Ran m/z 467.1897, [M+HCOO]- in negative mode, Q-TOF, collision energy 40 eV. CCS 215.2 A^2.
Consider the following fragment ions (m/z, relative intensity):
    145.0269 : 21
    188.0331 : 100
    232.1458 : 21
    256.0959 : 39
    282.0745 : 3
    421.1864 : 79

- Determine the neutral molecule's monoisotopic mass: 422.1930
- Fragment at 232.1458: C13H18N3O-
- What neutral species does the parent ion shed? CH2O2 (formic acid from the adduct) to 421.1864
- What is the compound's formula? C21H25F3N4O2
- Functional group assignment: amide, benzene ring, piperidine, pyrazole, trifluoromethyl
- Top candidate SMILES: CC(CNC(=O)C1CCN(C(=O)c2ccc(C(F)(F)F)cc2)CC1)Cn1cccn1
- Proper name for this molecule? N-[2-methyl-3-(1H-pyrazol-1-yl)propyl]-1-[4-(trifluoromethyl)benzoyl]piperidine-4-carboxamide
